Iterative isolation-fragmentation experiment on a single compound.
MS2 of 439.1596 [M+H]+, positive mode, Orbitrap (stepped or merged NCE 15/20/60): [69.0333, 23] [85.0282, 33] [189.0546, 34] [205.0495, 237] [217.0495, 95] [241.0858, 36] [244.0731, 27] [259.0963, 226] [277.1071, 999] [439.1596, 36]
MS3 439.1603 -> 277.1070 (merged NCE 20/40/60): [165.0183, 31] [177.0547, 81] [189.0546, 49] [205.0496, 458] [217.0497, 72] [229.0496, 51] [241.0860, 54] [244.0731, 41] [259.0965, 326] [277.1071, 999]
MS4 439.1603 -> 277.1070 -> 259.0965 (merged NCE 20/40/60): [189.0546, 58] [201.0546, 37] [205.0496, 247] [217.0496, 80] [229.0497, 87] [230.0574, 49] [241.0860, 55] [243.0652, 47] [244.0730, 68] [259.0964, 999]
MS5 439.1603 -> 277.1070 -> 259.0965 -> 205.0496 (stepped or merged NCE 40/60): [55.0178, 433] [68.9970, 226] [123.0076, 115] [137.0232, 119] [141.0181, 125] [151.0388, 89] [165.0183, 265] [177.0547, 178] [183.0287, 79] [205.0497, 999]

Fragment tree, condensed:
C21H27O10+ -(C6H10O5)-> C15H17O5+ -(H2O)-> C15H15O4+ -(C4H6)-> C11H9O4+
1. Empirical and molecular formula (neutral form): C21H26O10
2. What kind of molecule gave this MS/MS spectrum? Organoheterocyclic compounds / Benzopyrans
3. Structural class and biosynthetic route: Polyketides > Chromanes
4. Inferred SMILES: Cc1cc(=O)c2c(O)c3c(cc2o1)OC(C)(C)C(OC1OC(CO)C(O)C(O)C1O)C3
5. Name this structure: sec-o-Glucosylhamaudol
6. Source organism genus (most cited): Saposhnikovia
